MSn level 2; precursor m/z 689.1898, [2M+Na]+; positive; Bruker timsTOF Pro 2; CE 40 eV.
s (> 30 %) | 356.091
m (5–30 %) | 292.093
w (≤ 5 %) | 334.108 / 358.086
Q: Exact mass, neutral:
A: 333.1010
Q: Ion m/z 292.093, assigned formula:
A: C14H14F3NNaO+
Q: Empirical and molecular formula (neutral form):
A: C15H18F3NO2S
Q: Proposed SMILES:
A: CC(CNC(=O)C1(c2cccc(C(F)(F)F)c2)CC1)S(C)=O
